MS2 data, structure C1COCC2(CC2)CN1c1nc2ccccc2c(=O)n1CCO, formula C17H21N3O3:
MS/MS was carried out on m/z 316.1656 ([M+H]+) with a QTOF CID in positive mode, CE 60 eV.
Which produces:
90.0342[34%]
118.0290[4%]
145.0401[5%]
146.0242[100%]
189.0660[6%]
CCS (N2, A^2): 172.5
